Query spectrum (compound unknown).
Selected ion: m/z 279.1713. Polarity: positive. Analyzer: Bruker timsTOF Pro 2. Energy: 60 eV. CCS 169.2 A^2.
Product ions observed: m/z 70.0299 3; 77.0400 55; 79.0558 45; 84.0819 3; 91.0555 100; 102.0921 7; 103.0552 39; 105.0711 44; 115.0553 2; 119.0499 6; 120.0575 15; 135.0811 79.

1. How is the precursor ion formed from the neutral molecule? [M+H]+
2. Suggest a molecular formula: C15H22N2O3
3. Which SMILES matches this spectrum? COc1cc(C)cc(CNC(=O)N2CCOCC2C)c1
